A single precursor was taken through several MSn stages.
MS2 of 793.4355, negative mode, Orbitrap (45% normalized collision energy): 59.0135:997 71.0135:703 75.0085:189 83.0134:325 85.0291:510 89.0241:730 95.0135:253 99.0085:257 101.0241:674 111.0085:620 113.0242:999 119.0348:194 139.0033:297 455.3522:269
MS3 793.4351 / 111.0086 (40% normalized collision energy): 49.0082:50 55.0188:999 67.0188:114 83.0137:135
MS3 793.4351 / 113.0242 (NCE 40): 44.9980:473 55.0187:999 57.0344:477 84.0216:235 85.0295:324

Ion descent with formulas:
C42H65O14-, minus C37H62O11 gives C5H3O3-
C42H65O14-, minus C37H60O11 gives C5H5O3-
Adduct: [M-H]-
Formula: C42H66O14
Name: Calenduloside G
Smiles: CC1(C)CCC2(C(=O)O)CCC3(C)C(=CCC4C5(C)CCC(OC6OC(C(=O)O)C(O)C(OC7OC(CO)C(O)C(O)C7O)C6O)C(C)(C)C5CCC43C)C2C1
